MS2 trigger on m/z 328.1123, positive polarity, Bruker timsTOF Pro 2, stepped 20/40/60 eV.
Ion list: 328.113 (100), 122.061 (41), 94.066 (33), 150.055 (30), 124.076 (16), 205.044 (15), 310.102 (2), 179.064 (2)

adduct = [M+H]+
formula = C17H17N3O2S
smiles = Cc1cc(C)c2nc(NC(=O)c3oc(C4CC4)nc3C)sc2c1
